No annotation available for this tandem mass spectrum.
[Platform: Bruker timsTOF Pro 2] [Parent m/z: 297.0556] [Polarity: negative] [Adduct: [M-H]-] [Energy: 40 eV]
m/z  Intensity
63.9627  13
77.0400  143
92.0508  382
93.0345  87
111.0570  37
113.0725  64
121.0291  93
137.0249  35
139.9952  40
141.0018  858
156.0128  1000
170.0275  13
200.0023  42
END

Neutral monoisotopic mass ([M-H]-): 297.0556 + 1.0073 = 298.0629 Da
Of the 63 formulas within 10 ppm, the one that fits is C12H14N2O5S (+1.8 ppm, RDBE 7).
Explaining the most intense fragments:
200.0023 C7H6NO4S-, loss of C5H7NO
156.0128 C6H6NO2S-, loss of C6H7NO3
141.0018 C6H5O2S-, loss of C6H8N2O3
139.9952 C6H4O2S-, loss of C6H9N2O3
121.0291 C7H5O2-, loss of C5H8N2O3S
113.0725 C5H9N2O-, loss of C7H4O4S
111.0570 C5H7N2O-, loss of C7H6O4S
93.0345 C6H5O-, loss of C6H8N2O4S
77.0400 C6H5-, loss of C6H8N2O5S
Cleaved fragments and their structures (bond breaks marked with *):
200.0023 *NS(=O)(=O)c1ccc(C(=O)O)cc1
156.0128 *NS(=O)(=O)c1ccc(*)cc1
141.0018 *c1ccc(S(*)(=O)=O)cc1
139.9952 *c1ccc(S(*)(=O)=O)cc1
Output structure O=C(CNS(=O)(=O)c1ccc(C(=O)O)cc1)NC1CC1, formula C12H14N2O5S.
